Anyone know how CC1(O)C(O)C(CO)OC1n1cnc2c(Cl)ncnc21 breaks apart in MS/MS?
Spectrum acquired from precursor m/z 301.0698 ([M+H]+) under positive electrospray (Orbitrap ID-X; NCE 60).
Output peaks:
**over 30%** 155.0118
**5 to 30%** 119.0350, 137.0456
**up to 5%** 43.0176, 83.0487, 85.0281, 92.0240, 107.0236, 111.0438
